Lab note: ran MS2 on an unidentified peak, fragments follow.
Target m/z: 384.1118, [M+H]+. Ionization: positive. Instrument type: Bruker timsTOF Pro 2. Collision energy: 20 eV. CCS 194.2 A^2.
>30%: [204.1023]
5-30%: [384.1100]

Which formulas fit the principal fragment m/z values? 204.1023 C12H14NO2+. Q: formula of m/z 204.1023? C12H14NO2+. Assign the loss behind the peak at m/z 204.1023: C8H5ClN2O. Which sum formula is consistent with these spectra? C20H18ClN3O3. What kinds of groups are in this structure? ester, methoxy, tertiary amine, benzene ring, aryl chloride. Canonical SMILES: COC(=O)C1CN(Cc2nnc(-c3ccc(Cl)cc3)o2)Cc2ccccc21.
